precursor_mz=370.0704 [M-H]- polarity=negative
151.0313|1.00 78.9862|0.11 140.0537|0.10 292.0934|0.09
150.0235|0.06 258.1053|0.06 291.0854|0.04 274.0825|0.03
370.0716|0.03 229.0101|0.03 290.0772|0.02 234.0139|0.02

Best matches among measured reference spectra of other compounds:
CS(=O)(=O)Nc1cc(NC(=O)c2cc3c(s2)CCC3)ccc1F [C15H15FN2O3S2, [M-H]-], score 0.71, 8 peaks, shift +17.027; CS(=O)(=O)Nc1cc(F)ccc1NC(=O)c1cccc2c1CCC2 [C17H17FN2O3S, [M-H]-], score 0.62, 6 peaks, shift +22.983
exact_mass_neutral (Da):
371.0774
Which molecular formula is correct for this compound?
C15H18FN3O3S2
Assigned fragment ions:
292.0934 C14H15FN3OS-; 291.0854 C14H14FN3OS-; 151.0313 C7H4FN2O-; 140.0537 C7H10NS-; 78.9862 CH3O2S-
Identify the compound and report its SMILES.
n1cc(C(=O)Nc2ccc(F)cc2NS(C)(=O)=O)sc1C(C)(C)C
MS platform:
Bruker timsTOF Pro 2
Collision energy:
40 eV
Collision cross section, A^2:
189.7
